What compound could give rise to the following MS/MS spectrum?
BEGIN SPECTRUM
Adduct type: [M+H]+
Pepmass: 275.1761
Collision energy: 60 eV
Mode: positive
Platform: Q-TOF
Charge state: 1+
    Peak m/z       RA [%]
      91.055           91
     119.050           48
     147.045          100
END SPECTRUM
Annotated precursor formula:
C16H23N2O2+
What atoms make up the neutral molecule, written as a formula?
C16H22N2O2
Unsaturation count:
7
Structural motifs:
amide, secondary amine, benzene ring, piperidine
Top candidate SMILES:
CNCC1CCCN(C(=O)c2ccc3c(c2)CCO3)C1
